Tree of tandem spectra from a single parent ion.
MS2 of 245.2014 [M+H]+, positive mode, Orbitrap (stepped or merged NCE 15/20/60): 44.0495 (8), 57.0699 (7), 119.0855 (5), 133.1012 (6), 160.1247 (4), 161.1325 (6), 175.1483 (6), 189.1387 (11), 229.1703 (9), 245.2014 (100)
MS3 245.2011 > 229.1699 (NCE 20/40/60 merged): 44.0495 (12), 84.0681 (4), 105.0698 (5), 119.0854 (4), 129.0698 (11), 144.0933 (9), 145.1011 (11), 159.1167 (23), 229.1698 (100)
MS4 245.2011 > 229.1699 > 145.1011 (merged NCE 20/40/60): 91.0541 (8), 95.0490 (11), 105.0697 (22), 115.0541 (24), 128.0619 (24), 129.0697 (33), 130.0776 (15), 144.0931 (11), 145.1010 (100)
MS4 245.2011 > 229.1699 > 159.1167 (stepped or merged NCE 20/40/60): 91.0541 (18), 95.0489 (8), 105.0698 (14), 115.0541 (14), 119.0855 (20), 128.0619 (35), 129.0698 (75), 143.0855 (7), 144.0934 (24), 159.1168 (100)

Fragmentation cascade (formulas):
C16H25N2+ -(CH4)-> C15H21N2+ -(C4H8N2)-> C11H13+
C16H25N2+ -(CH4)-> C15H21N2+ -(C3H6N2)-> C12H15+
Which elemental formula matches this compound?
C16H24N2
Predicted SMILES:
Cc1cc(C(C)(C)C)cc(C)c1CC1=NCCN1
So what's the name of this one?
xylometazoline
